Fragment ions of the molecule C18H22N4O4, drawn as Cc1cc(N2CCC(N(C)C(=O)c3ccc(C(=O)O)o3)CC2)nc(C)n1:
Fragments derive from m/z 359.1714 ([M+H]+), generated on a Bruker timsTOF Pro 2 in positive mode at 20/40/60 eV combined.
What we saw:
359.1733 100 C18H23N4O4+
136.0874 59 C7H10N3+
190.1346 34 C11H16N3+
139.0031 6 C6H3O4+
162.1031 5 C9H12N3+
107.0609 3 C6H7N2+
